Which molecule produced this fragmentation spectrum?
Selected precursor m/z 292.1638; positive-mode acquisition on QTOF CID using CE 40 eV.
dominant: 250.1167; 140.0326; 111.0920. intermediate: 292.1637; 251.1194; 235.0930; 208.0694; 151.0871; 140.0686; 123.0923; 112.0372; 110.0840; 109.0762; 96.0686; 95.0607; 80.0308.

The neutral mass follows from [M+H]+ as 292.1638 - 1.0073 = 291.1565 Da.
formula_candidates=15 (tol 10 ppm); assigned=C13H20F3N3O; error=+2.3 ppm; rdbe=4
The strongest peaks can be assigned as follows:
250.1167 C10H15F3N3O+, loss of propene (C3H6)
208.0694 C7H9F3N3O+, loss of C6H12
151.0871 C8H11N2O+, loss of C5H10F3N
140.0686 C5H9F3N+, loss of C8H12N2O
140.0326 C4H5F3NO+, loss of C9H16N2
111.0920 C6H11N2+, loss of C7H10F3NO
96.0686 C5H8N2+, loss of C8H13F3NO
Cleaved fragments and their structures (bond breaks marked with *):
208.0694 *c1nccn1CC(=O)N(*)CC(F)(F)F
151.0871 *C(=O)Cn1ccnc1C(C)C
140.0686 *N(CC(F)(F)F)C(C)C
140.0326 *CC(=O)N(*)CC(F)(F)F
The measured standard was N-(propan-2-yl)-2-[2-(propan-2-yl)-1H-imidazol-1-yl]-N-(2,2,2-trifluoroethyl)acetamide (C13H20F3N3O), SMILES CC(C)c1nccn1CC(=O)N(CC(F)(F)F)C(C)C.
